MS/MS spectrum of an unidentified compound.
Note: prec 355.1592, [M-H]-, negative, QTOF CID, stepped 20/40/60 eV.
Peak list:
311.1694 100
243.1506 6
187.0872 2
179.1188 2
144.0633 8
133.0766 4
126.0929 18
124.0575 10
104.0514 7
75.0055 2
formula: C16H22F2N4O3
smiles: CC1(C)CC(C(=O)N2CCC(n3nnc(C(=O)O)c3C(F)F)CC2)C1
